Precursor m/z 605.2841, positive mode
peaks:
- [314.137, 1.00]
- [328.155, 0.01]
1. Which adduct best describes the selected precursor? [2M+Na]+
2. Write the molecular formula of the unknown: C16H21NO4
3. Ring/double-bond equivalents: 7
4. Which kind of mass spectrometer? Bruker timsTOF Pro 2
5. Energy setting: stepped 20/40/60 eV
6. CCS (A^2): 227.3
